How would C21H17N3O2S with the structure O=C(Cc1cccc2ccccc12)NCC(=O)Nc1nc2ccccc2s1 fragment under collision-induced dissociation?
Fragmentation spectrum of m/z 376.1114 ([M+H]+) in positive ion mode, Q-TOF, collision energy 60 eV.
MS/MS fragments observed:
92.050 [5]
109.011 [12]
115.054 [7]
124.022 [14]
141.070 [61]
151.033 [100]
153.070 [8]
